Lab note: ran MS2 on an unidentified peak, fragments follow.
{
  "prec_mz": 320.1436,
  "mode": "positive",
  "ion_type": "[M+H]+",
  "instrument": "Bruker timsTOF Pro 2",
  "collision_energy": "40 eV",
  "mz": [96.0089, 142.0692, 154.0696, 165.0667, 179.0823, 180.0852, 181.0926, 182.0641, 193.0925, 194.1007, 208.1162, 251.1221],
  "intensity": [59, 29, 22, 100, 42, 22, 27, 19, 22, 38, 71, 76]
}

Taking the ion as [M+H]+, the neutral mass is 320.1436 - 1.0073 = 319.1363 Da.
Against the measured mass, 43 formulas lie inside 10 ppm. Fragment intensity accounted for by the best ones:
C13H22FN3O3S -0.8 ppm, 100%
C8H23ClFN7OS +1.8 ppm, 90%
C16H21N3O2S +2.7 ppm, 100%
C13H19F2N3O4 +6.1 ppm, 86%
C9H18FN9OS +7.6 ppm, 89%
Equal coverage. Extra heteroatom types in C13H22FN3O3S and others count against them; C16H21N3O2S stands (+2.7 ppm, RDBE 8).
Diagnostic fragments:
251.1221 C13H19N2OS+, loss of C3H3NO
208.1162 C12H18NS+, loss of C4H4N2O2
179.0823 C9H11N2O2+, loss of C7H11NS
165.0667 C8H9N2O2+, loss of C8H13NS
96.0089 C4H2NO2+, loss of C12H20N2S
The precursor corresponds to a C16H21N3O2S species with structure CC(C)(C)c1csc(C2CCCCN2C(=O)c2ccon2)n1.
